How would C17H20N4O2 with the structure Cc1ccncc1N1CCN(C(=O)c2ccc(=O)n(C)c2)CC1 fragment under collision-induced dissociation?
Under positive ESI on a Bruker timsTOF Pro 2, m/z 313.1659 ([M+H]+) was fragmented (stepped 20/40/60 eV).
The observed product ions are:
strong (>30%): 136.040 [C7H6NO2+]
medium (5-30%): 313.167 [C17H21N4O2+] 95.013 108.045 [C6H6NO+]
weak (<5%): 80.050 [C5H6N+]
CCS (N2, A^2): 184.2
